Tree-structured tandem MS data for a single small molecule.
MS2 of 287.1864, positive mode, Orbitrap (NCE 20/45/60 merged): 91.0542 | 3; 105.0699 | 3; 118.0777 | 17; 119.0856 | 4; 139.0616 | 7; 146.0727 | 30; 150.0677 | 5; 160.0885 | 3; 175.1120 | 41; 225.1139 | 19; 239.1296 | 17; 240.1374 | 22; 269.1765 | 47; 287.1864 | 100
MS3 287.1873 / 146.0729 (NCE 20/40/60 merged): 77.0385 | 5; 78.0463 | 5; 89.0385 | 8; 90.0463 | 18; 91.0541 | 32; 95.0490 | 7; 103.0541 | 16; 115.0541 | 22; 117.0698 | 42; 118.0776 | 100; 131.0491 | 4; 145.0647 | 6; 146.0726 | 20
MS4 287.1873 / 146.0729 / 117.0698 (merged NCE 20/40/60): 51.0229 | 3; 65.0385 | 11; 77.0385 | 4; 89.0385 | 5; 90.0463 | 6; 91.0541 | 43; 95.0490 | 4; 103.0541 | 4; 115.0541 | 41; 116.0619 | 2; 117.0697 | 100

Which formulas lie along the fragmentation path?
C16H23N4O+, minus C6H13N4 gives C10H10O+, minus CHO gives C9H9+
adduct: [M+H]+
formula: C16H22N4O
smiles: CCC(C)(C)c1ccc(C(=O)Nc2nc(C)n(C)n2)cc1
